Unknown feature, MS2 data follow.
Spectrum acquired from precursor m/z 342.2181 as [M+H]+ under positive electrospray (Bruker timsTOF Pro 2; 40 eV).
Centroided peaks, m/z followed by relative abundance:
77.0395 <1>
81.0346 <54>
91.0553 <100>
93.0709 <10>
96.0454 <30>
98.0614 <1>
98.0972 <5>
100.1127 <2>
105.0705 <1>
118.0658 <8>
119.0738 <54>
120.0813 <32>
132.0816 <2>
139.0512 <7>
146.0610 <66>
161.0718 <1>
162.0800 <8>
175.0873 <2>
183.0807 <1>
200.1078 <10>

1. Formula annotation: C20H27N3O2
2. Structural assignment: CC1CCCN(Cc2ccc(CNC(=O)NCc3ccco3)cc2)C1
